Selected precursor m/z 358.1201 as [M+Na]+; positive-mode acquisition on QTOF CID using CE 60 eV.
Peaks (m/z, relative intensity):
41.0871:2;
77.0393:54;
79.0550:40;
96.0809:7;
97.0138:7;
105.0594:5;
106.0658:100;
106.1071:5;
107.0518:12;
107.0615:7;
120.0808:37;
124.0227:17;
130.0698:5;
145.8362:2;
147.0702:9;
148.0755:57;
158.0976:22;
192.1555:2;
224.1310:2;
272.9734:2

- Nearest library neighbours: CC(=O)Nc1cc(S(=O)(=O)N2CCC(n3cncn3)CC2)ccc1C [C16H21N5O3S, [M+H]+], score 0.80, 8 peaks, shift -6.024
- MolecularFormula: C16H21N3O3S
- Give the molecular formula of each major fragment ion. 148.0755 C9H10NO+; 120.0808 C8H10N+; 106.0658 C7H8N+; 79.0550 C6H7+; 77.0393 C6H5+
- how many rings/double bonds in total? 8
- SMILES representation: CC(=O)Nc1cc(S(=O)(=O)N(C)C(C)(C#N)C2CC2)ccc1C
